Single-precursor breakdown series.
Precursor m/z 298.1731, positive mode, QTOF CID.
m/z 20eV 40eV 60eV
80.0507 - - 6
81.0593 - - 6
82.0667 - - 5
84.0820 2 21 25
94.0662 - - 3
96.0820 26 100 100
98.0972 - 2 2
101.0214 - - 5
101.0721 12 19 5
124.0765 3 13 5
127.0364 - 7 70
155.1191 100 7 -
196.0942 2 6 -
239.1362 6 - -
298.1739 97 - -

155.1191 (C8H15N2O+) rules the low-energy spectrum, and 96.0820 (C6H10N+) rules the high-energy one.
ADDUCT: [M+H]+
FRAGMENTS: 155.1191 C8H15N2O+, 127.0364 C7H5F2+, 124.0765 C7H10NO+, 101.0721 C4H9N2O+, 96.0820 C6H10N+, 84.0820 C5H10N+
FORMULA: C15H21F2N3O
SMILES: CNC(=O)CN1CCC(NCc2cccc(F)c2F)CC1
NAME: 2-(4-{[(2,3-difluorophenyl)methyl]amino}piperidin-1-yl)-N-methylacetamide
